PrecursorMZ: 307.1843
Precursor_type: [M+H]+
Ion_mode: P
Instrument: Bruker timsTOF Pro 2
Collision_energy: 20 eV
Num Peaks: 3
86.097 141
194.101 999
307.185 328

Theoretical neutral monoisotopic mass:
306.1766
Give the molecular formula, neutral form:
C17H26N2OS
Formula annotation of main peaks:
194.101 C11H16NS+; 86.097 C5H12N+
Name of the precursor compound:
(2S)-2-amino-3,3-dimethyl-1-{3-[(phenylsulfanyl)methyl]pyrrolidin-1-yl}butan-1-one
Putative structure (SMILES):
CC(C)(C)C(N)C(=O)N1CCC(CSc2ccccc2)C1
